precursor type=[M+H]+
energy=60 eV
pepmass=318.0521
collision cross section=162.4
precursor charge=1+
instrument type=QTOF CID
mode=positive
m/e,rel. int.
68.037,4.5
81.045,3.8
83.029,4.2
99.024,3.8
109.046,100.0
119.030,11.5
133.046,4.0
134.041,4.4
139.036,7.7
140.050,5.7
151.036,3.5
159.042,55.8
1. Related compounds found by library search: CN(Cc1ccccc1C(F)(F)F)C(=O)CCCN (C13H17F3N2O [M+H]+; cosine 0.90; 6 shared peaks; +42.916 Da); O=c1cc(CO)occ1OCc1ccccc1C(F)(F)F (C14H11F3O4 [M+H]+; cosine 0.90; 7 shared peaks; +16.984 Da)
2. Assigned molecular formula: C12H10F3N3O2S
3. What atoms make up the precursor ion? C12H11F3N3O2S+
4. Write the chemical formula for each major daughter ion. 159.042 C8H6F3+, 81.045 C4H5N2+
5. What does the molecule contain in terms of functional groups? sulfonamide, benzene ring, trifluoromethyl
6. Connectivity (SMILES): O=S(=O)(Cc1ccccc1C(F)(F)F)Nc1cnccn1
7. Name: N-(pyrazin-2-yl)-1-[2-(trifluoromethyl)phenyl]methanesulfonamide
